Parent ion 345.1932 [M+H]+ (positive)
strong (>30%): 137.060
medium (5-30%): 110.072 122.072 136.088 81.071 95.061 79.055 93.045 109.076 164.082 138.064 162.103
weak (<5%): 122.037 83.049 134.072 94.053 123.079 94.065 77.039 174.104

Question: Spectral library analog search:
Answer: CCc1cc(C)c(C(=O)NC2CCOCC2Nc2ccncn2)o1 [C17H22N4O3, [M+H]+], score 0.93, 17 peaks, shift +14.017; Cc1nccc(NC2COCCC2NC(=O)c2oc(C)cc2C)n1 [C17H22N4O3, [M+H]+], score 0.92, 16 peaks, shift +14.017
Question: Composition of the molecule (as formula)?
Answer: C18H24N4O3
Question: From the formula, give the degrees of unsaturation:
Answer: 9
Question: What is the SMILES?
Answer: CCc1oc(C(=O)NC2CCOCC2Nc2ccnc(C)n2)cc1C
Question: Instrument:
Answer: Bruker timsTOF Pro 2
Question: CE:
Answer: 60 eV
Question: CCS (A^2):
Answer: 190.9
